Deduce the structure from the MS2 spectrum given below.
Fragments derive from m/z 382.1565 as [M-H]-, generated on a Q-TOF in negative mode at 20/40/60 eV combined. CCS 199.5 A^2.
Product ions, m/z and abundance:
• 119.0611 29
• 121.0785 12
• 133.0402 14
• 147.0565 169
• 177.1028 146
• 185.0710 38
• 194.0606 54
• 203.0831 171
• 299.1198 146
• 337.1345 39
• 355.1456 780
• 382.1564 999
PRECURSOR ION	C24H20N3O2-
FRAGMENTS	355.1456 C23H19N2O2-, 337.1345 C23H17N2O-, 299.1198 C20H15N2O-, 203.0831 C11H11N2O2-, 194.0606 C13H8NO-, 185.0710 C11H9N2O-, 177.1028 C10H13N2O-, 147.0565 C8H7N2O-
NEUTRAL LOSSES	CHN (hydrogen cyanide) to 355.1456, CH3NO (formamide (or NH3 + CO)) to 337.1345
FORMULA	C24H21N3O2
RDBE	16
GROUPS	amide; nitrile; benzene ring
SMILES	CCC(=O)Nc1ccc(NC(=O)c2ccccc2-c2ccccc2C#N)cc1C
NAME	2'-cyano-N-(3-methyl-4-propanamidophenyl)-[1,1'-biphenyl]-2-carboxamide
